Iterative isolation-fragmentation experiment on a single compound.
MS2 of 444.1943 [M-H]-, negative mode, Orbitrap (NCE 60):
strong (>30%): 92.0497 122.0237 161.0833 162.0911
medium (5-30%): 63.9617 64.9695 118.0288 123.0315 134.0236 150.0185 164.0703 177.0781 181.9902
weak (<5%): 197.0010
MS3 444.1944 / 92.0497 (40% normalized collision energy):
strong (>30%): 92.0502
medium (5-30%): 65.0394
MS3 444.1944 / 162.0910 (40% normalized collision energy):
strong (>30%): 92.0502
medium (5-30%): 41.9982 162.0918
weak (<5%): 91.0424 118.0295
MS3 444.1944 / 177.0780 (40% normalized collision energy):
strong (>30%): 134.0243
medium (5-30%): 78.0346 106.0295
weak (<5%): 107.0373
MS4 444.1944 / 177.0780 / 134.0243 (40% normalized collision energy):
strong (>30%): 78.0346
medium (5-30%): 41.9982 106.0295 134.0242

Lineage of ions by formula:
C23H30N3O4S-, minus C17H24N2O4S gives C6H6N-
formula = C23H31N3O4S
smiles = CC(C)C(=O)Nc1ccc(S(=O)(=O)NCCCN2CCOC(c3ccccc3)C2)cc1
